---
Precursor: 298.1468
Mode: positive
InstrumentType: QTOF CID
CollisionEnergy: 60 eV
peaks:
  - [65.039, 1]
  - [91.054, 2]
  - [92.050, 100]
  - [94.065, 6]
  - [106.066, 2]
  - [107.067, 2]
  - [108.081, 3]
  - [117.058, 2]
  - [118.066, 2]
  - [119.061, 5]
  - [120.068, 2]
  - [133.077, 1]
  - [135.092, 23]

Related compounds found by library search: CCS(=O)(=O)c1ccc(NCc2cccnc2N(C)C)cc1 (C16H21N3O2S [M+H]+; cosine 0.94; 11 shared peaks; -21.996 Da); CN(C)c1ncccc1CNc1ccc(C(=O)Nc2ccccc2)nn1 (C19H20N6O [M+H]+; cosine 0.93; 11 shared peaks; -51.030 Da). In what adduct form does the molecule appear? [M+H]+. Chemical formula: C16H16FN5. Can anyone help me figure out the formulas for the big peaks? 135.092 C8H11N2+; 119.061 C7H7N2+; 94.065 C6H8N+; 92.050 C6H6N+. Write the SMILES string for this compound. CN(C)c1ncccc1CNc1ncnc2c(F)cccc12.
